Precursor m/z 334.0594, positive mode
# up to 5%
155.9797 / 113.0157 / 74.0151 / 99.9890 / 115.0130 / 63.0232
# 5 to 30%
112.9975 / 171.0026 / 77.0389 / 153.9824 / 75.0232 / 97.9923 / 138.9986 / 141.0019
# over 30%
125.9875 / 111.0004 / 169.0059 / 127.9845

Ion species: [M+H]+. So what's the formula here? C15H12ClN3O4. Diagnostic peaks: 77.0389 = phenyl. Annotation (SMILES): COc1cc(Cl)ccc1C(=O)NCc1noc(-c2ccco2)n1. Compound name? 4-chloro-N-{[5-(furan-2-yl)-1,2,4-oxadiazol-3-yl]methyl}-2-methoxybenzamide. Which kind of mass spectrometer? Bruker timsTOF Pro 2. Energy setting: 60 eV. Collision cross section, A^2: 175.3.
